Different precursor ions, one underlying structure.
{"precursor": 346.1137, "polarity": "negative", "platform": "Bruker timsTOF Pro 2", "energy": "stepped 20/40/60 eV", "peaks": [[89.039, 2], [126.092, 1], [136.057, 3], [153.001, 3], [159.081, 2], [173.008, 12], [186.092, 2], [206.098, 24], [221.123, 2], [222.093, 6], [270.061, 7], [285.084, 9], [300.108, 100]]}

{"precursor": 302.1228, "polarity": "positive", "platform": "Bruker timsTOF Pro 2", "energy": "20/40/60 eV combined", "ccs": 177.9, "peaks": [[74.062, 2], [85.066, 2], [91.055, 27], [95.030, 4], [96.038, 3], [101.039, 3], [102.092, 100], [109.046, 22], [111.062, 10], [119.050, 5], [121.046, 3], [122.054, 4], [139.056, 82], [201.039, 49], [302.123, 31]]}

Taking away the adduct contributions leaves 301.1155 from 346.1137 as [M+HCOO]-, 301.1155 from 302.1228 as [M+H]+.
FORMULA: C14H20FNO3S
FRAGMENTS: from the [M+HCOO]- precursor, 300.108 C14H19FNO3S-, 285.084 C13H16FNO3S-, 270.061 C12H13FNO3S-, 206.098 C12H13FNO-, 173.008 C7H6FO2S-
SMILES: CCCCC(=O)NC(C)c1ccc(S(C)(=O)=O)c(F)c1
NAME: N-[1-(3-fluoro-4-methanesulfonylphenyl)ethyl]pentanamide
